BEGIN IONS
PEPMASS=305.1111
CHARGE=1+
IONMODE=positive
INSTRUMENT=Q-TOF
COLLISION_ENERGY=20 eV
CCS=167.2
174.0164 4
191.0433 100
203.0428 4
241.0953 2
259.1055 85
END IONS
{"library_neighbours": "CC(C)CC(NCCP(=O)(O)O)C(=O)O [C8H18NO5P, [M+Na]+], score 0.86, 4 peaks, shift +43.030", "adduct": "[M+H]+", "candidate_formulas": "C13H15F3N2O3 (+1.1 ppm), C9H22FN2O4PS (+5.4 ppm), C13H18ClF5 (+6.9 ppm); 48 CHNOPSFCl formulas within 10 ppm", "formula": "C13H15F3N2O3", "precursor_ion": "C13H16F3N2O3+", "smiles": "CCC(C)C(NC(=O)c1ccc(C(F)(F)F)cn1)C(=O)O"}
